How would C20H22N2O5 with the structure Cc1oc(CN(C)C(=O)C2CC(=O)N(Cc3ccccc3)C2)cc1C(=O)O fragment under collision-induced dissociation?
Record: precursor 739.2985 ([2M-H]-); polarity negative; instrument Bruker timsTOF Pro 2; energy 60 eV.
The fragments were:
112.0419 0.047 [C5H6NO2-]
124.0773 0.140 [C7H10NO-]
231.1127 0.036 [C13H15N2O2-]
271.1085 1.000
325.1550 0.485 [C19H21N2O3-]
369.1458 0.111 [C20H21N2O5-]
